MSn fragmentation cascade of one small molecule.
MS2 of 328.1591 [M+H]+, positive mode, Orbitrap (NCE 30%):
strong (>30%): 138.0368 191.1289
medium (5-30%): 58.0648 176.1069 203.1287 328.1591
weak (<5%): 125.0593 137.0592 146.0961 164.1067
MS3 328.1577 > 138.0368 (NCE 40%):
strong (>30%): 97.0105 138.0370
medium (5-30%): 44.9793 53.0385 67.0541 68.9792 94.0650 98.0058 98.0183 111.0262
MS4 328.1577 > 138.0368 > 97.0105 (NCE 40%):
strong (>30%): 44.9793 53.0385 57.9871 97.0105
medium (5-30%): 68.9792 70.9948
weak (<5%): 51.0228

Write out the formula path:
C17H22N5S+ -(C10H14N4)-> C7H8NS+ -(C2H3N)-> C5H5S+
Question: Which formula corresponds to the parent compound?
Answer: C17H21N5S
Question: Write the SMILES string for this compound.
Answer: c1cnc(N2CC3CN(Cc4nc5c(s4)CCC5)CC3C2)nc1
